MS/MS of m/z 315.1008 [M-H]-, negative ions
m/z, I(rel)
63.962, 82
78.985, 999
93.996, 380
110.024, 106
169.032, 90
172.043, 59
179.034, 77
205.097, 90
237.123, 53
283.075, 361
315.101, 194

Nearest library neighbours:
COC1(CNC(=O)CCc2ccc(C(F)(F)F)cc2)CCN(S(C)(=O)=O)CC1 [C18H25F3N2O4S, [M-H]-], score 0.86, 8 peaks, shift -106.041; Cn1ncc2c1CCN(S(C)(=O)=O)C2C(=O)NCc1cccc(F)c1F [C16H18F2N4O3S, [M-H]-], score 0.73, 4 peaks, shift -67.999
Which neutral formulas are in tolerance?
C10H18F2N2O7 (-0.4 ppm), C14H13FN6O2 (-1.0 ppm), C13H17FN2O6 (+3.2 ppm), C13H20N2O5S (-3.8 ppm); 31 CHNOPSFCl formulas within 5 ppm
Q: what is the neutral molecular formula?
C13H20N2O5S
Which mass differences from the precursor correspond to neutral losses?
CH4O (methanol) to 283.075
Propose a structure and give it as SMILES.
COC1(CNC(=O)c2ccoc2)CCN(S(C)(=O)=O)CC1
Instrument:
Orbitrap ID-X
Which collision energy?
NCE 30
